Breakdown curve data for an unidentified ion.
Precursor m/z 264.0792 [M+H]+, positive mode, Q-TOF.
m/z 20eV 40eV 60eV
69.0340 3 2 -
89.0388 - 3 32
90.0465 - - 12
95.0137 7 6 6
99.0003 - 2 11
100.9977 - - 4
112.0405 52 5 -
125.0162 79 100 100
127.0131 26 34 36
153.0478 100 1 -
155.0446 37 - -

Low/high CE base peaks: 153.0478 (C9H10Cl+) / 125.0162 (C7H6Cl+).
{"fragments": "153.0478 C9H10Cl+; 125.0162 C7H6Cl+; 112.0405 C5H6NO2+; 90.0465 C7H6+; 89.0388 C7H5+", "formula": "C14H14ClNO2", "smiles": "CCC(NC(=O)c1ccoc1)c1ccc(Cl)cc1"}
